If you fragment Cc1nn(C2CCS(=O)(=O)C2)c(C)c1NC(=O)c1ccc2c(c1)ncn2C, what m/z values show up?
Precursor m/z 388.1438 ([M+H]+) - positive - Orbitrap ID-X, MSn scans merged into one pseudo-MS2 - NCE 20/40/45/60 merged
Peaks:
mz_values = np.array([90.0337, 116.0368, 131.0603, 133.0759, 159.0552, 159.0663, 270.1347, 388.1432])
intensity_values = np.array([0.21, 0.24, 0.28, 0.34, 1.00, 0.27, 0.31, 0.26])
annotation = ["C6H4N+", "C7H4N2+", "C8H7N2+", "C8H9N2+", "C9H7N2O+", "", "C14H16N5O+", "C18H22N5O3S+"]
